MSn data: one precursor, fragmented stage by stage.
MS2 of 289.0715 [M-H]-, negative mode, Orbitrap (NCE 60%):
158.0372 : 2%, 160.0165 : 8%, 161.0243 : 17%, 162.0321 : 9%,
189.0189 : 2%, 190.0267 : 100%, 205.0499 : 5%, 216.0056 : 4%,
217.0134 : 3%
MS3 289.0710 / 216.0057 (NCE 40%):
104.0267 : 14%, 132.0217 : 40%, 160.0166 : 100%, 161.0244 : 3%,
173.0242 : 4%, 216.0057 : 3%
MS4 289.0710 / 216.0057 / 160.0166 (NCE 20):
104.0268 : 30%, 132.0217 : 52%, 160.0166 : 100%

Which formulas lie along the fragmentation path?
C15H13O6-, minus C4H9O gives C11H4O5-, minus C2O2 gives C9H4O3-
FORMULA	C15H14O6
NP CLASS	Polyketides / Naphthalenes / Naphthalenes and derivatives
SMILES	c12cc3cc(O)cc(OC)c3c(O)c1C(=O)CC(C)(O)O2
NAME	O8-Demethylfonsecin B
